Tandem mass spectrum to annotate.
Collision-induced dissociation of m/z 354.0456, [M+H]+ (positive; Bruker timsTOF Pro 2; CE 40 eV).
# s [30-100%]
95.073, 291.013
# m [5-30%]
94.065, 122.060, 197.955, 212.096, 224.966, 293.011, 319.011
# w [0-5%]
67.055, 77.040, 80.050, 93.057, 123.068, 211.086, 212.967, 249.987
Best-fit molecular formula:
C14H16BrN3O3
Can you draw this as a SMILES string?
NC(=O)CC1(O)CCCN(c2noc3ccc(Br)cc23)C1
